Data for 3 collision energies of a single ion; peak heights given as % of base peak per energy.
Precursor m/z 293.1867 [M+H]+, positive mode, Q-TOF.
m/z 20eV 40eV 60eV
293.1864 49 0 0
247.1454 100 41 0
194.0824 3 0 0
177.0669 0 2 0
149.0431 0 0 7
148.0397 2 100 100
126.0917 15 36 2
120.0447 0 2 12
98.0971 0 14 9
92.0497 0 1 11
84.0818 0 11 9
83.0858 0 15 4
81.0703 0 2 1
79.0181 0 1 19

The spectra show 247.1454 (C14H19N2O2+) as the strongest signal at low energy, with 148.0397 (C8H6NO2+) taking its place at high energy.
1. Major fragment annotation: 247.1454 C14H19N2O2+, 148.0397 C8H6NO2+, 126.0917 C7H12NO+, 120.0447 C7H6NO+, 98.0971 C6H12N+, 92.0497 C6H6N+, 84.0818 C5H10N+, 83.0858 C6H11+
2. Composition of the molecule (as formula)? C16H24N2O3
3. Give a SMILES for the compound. C(C)OC(=O)c1[nH]c(C)c(C(=O)N2CCCC(C)C2)c1C
4. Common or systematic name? ethyl 3,5-dimethyl-4-(3-methylpiperidine-1-carbonyl)-1H-pyrrole-2-carboxylate
